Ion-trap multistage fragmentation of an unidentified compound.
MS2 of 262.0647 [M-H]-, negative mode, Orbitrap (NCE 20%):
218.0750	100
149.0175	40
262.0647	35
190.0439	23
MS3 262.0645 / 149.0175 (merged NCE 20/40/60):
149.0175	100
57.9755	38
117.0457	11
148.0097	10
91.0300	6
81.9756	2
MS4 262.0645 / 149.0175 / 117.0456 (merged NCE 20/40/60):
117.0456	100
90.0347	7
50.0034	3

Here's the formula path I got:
C12H12N3O2S-, minus C5H7NO2 gives C7H5N2S-, minus S gives C7H5N2-
{"formula": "C12H13N3O2S", "smiles": "C(=O)(O)C1CCCN1c1ncnc2sc(C)cc12"}
